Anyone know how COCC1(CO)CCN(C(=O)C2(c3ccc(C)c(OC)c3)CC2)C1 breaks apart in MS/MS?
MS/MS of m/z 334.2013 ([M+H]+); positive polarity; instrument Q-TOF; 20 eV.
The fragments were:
  96.0818 / 4
  128.1077 / 5
  146.1183 / 2
  161.0966 / 80
  189.0915 / 7
  306.2073 / 17
  334.2017 / 100
CCS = 181.6
